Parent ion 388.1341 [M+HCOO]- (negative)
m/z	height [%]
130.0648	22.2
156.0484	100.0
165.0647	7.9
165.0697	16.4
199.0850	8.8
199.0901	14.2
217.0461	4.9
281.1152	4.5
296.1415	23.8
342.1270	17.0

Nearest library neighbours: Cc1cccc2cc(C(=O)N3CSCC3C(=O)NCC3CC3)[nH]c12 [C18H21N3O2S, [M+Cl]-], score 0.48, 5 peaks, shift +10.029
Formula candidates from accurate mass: C18H21N3O2S (+1.3 ppm), C16H26NO3PS (-3.5 ppm), C23H18FNO (-3.9 ppm); 59 CHNOPSFCl formulas within 10 ppm
Molecular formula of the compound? C18H21N3O2S
Ion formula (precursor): C19H22N3O4S-
SMILES: Cn1c(C(=O)N2CSCC2C(=O)NCC2CC2)cc2ccccc21
Which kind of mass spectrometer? Bruker timsTOF Pro 2
Energy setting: 20/40/60 eV combined
CCS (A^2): 185.6
